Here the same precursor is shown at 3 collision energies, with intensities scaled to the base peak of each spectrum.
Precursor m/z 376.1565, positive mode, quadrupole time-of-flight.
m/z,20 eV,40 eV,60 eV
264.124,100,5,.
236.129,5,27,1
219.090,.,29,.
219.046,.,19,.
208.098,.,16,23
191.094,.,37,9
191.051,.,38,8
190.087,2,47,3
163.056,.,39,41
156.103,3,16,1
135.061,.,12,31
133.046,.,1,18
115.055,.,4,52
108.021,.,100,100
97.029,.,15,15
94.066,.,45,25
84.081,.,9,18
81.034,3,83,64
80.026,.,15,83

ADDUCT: [M+H]+
FRAGMENTS: 219.090 C12H13NO3+; 219.046 C12H8FO3+; 191.094 C11H13NO2+; 191.051 C11H8FO2+; 163.056 C10H8FO+; 156.103 C8H14NO2+; 84.081 C5H10N+; 81.034 C5H5O+
FORMULA: C20H22FNO5
SMILES: CCOC(=O)C1CCCN(C(=O)c2ccc(COc3ccc(F)cc3)o2)C1
